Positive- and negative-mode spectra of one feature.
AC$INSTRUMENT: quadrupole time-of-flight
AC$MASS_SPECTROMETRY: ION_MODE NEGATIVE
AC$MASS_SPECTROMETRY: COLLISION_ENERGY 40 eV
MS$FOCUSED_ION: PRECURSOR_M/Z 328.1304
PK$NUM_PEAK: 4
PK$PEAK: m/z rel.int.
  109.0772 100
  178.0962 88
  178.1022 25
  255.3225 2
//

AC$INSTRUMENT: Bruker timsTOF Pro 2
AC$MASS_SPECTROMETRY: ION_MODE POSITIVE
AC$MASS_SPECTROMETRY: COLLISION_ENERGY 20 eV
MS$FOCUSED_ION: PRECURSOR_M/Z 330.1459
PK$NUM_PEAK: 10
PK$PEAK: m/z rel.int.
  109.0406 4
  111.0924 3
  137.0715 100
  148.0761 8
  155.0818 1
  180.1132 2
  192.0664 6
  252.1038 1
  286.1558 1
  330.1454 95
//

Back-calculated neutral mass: 329.1377 from 328.1304 as [M-H]-; 329.1386 from 330.1459 as [M+H]+.
1. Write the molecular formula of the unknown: C17H19N3O4
2. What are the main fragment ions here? from the [M+H]+ precursor, 192.0664 C10H10NO3+, 148.0761 C9H10NO+, 137.0715 C7H9N2O+, 111.0924 C6H11N2+, 109.0406 C5H5N2O+
3. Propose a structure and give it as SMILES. c12ccccc1OCCN(C(=O)c1cn(CC)nc1C)C2C(=O)O
